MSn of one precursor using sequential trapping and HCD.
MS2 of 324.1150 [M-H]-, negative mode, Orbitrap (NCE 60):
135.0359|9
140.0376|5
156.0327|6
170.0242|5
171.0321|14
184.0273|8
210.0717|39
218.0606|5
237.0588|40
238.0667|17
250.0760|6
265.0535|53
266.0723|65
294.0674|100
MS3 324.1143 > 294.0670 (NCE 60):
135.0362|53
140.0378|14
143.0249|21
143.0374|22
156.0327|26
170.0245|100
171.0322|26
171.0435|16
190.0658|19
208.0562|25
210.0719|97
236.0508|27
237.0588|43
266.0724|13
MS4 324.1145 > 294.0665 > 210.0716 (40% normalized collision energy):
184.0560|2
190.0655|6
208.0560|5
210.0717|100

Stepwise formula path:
C18H15FN3O2- -(C2H6)-> C16H9FN3O2-
Question: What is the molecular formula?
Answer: C18H16FN3O2
Question: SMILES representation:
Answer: COc1cc2c(cc1OC)-c1[nH]nc(Nc3cccc(F)c3)c1C2
